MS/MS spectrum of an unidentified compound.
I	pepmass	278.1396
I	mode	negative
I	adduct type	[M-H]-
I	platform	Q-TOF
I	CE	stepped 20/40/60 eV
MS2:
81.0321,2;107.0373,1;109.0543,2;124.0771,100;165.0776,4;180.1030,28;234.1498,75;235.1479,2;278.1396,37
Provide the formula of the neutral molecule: C15H21NO4
Q: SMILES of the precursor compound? Cc1oc(CN(C)C(=O)CC2CCCC2)cc1C(=O)O
